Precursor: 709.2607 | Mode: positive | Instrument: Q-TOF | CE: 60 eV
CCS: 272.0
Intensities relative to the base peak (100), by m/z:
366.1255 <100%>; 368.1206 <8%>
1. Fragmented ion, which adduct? [2M+Na]+
2. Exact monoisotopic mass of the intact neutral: 343.1354
3. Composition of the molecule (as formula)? C18H21N3O2S
